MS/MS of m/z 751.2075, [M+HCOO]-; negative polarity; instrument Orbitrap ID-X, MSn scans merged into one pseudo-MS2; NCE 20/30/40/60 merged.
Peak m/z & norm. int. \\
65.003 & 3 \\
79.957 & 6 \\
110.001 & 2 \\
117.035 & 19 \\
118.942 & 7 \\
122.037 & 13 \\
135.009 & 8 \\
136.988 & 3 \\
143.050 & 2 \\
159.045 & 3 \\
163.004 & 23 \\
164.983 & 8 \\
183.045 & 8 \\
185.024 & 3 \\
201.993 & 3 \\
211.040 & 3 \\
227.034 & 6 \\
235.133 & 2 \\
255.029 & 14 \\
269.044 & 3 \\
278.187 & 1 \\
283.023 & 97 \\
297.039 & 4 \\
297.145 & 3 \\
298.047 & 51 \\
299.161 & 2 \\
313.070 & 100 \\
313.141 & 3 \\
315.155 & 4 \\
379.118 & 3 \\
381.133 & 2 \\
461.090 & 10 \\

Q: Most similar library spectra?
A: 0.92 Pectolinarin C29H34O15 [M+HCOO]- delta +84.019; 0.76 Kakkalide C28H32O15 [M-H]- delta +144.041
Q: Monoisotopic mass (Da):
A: 706.2109
Q: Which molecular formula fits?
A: C33H38O17
Q: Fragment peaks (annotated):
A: 313.070 C17H13O6-, 298.047 C16H10O6-, 297.039 C16H9O6-, 135.009 C7H3O3-, 122.037 C7H6O2-
Q: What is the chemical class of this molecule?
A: Flavonoids / Flavonoid glycosides
Q: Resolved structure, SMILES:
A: COc1ccc(-c2cc(=O)c3c(O)c(OC)c(OC4OC(COC5OC(C)C(O)C(OC(C)=O)C5OC(C)=O)C(O)C(O)C4O)cc3o2)cc1
Q: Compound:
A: Isolinariinn C
